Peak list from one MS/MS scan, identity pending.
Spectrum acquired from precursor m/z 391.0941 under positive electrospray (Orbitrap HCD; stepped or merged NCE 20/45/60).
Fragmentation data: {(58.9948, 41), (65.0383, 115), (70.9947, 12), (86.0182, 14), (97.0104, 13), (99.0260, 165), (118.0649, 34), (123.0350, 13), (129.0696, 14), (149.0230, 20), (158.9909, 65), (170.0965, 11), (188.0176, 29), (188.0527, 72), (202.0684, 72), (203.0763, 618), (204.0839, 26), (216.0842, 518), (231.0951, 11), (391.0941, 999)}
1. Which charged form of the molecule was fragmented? [M+H]+
2. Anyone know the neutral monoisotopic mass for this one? 390.0872
3. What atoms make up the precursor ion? C19H20FN2O2S2+
4. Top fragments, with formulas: 216.0842 C13H14NS+; 203.0763 C12H13NS+; 202.0684 C12H12NS+; 188.0527 C11H10NS+; 158.9909 C6H4FO2S+; 99.0260 C5H7S+
5. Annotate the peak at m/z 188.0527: C11H10NS+
6. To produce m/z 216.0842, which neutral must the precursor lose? C6H6FNO2S
7. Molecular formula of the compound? C19H19FN2O2S2
8. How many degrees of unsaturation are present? 11
9. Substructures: sulfonamide; benzene ring; thiazole; aryl fluoride
10. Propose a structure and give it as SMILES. Cc1cccc(-c2nc(C)c(CCNS(=O)(=O)c3ccccc3F)s2)c1
